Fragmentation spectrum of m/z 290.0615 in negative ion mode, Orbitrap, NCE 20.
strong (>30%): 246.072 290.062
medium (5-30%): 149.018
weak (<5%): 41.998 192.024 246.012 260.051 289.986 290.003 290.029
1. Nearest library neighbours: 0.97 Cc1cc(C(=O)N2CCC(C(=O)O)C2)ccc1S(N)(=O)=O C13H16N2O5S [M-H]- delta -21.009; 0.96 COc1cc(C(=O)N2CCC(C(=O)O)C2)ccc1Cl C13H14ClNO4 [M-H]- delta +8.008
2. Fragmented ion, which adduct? [M-H]-
3. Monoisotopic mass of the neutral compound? 291.0678
4. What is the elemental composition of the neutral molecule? C13H13N3O3S
5. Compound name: 1-{3-methyl-[1,2]thiazolo[5,4-b]pyridine-5-carbonyl}pyrrolidine-3-carboxylic acid
6. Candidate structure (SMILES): Cc1nsc2ncc(C(=O)N3CCC(C(=O)O)C3)cc12
